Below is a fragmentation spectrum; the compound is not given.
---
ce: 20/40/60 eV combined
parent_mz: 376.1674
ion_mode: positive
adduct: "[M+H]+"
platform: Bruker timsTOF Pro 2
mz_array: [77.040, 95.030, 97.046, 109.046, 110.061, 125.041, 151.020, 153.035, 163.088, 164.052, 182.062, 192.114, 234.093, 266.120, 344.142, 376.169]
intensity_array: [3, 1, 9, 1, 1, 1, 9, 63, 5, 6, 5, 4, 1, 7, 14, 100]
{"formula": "C19H22FN3O4", "smiles": "COC1(c2nc(C3CC3)no2)CCN(Cc2ccc(F)cc2C(=O)O)CC1"}
